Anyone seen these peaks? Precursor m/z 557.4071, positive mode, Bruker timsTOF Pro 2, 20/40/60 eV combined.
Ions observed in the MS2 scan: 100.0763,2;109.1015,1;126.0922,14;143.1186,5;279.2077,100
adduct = [2M+H]+
formula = C16H26N2O2
precursor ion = C32H53N4O4+
fragments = 279.2077 C16H27N2O2+; 143.1186 C7H15N2O+; 126.0922 C7H12NO+
name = 2-{bicyclo[2.2.1]heptan-2-yl}-1-{3-[(3R)-3-hydroxypyrrolidin-1-yl]azetidin-1-yl}ethan-1-one
smiles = O=C(CC1CC2CCC1C2)N1CC(N2CCC(O)C2)C1
